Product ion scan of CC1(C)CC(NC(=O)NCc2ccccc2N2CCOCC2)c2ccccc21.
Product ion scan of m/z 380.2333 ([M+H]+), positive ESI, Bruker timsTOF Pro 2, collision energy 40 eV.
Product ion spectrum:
       M/Z        int        Ion
  176.1080        100  C11H14NO+
  145.1019         15    C11H13+
  164.1078         12  C10H14NO+
  146.0975         11   C10H12N+
  148.1128         10   C10H14N+
  219.1134          6 C12H15N2O2+
  118.0657          3     C8H8N+
  120.0814          3    C8H10N+
Collision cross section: 193.4
